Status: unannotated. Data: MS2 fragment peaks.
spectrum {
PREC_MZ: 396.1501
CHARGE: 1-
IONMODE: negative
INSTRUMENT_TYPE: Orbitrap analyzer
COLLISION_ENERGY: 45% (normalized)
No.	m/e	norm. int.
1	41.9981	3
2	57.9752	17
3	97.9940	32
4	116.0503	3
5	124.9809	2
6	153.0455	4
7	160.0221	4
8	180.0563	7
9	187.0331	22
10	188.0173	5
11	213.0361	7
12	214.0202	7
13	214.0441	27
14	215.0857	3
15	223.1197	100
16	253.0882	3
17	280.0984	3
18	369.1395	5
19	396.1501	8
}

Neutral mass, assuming [M-H]-: 396.1501 + 1.0073 = 397.1574 Da.
How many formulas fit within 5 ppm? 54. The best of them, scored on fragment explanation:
C11H25FN9O2PS 0.0 ppm, 87%
C20H23N5O2S +0.3 ppm, 100%
C15H24ClN9S +2.5 ppm, 95%
C17H24FN5O3S -2.5 ppm, 98%
Candidate C20H23N5O2S preferred (+0.3 ppm, RDBE 12); candidates such as C17H24FN5O3S achieve the same coverage only with more heteroatom kinds.
Explained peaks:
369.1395 C19H21N4O2S-, loss of hydrogen cyanide (CHN)
214.0441 C11H8N3S-, loss of C9H14N2O2
187.0331 C10H7N2S-, loss of C10H15N3O2
97.9940 C3H2N2S-, loss of C17H20N3O2
Candidate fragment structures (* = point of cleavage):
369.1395 *c1ccc(Cc2cnc(NC(=O)C3CCN(C(=O)N(C)C)CC3)s2)cc1
214.0441 *Nc1ncc(Cc2ccc(C#N)cc2)s1
187.0331 *Nc1ncc(Cc2ccc(*)cc2)s1
97.9940 *Nc1ncc(*)s1
The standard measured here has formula C20H23N5O2S and structure CN(C)C(=O)N1CCC(C(=O)Nc2ncc(Cc3ccc(C#N)cc3)s2)CC1.
